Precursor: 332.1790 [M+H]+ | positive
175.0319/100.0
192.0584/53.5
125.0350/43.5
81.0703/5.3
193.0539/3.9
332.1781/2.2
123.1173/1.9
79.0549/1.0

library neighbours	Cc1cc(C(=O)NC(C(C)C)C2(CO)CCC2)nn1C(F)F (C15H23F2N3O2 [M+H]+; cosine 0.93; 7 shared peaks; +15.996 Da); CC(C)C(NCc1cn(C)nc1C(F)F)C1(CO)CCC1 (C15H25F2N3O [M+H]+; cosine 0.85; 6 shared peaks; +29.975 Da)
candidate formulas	C13H28F2NO4P (-2.0 ppm), C15H23F2N3O3 (+2.9 ppm), C9H26ClN7O4 (-5.3 ppm), C9H24F2N7O2P (+6.1 ppm), C18H22FN3O2 (+6.4 ppm); 35 CHNOPSFCl formulas within 10 ppm
formula	C15H23F2N3O3
groups	amide, alcohol, pyrazole
smiles	Cn1nc(C(=O)NC(C)(CO)C2CCCCC2)cc1OC(F)F
name	N-(2-cyclohexyl-1-hydroxypropan-2-yl)-5-(difluoromethoxy)-1-methyl-1H-pyrazole-3-carboxamide
instrument	Bruker timsTOF Pro 2
collision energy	stepped 20/40/60 eV
ccs	178.7
